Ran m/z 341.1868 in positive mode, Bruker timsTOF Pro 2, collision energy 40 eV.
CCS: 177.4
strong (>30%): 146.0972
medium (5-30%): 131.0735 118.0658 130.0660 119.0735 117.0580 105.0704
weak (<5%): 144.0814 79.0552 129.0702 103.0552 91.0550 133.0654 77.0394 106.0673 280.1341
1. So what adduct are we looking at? [M+H]+
2. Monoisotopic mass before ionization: 340.1787
3. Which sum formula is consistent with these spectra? C20H24N2O3
4. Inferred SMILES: O=C(Cc1ccc(OCCN2CCc3ccccc32)cc1)NCCO
